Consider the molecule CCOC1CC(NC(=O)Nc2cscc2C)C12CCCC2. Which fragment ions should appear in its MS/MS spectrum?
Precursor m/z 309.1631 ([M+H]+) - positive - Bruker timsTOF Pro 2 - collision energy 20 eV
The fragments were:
* 309.163:23 [C16H25N2O2S+]
* 263.122:4 [C14H19N2OS+]
* 170.154:14 [C10H20NO+]
* 169.043:4 [C7H9N2OS+]
* 167.028:3 [C7H7N2OS+]
* 157.043:4 [C6H9N2OS+]
* 153.128:5 [C10H17O+]
* 124.113:18 [C8H14N+]
* 114.038:100 [C5H8NS+]
* 107.086:12 [C8H11+]
* 81.058:3 [C5H7N+]
* 79.055:7 [C6H7+]
Collision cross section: 174.9
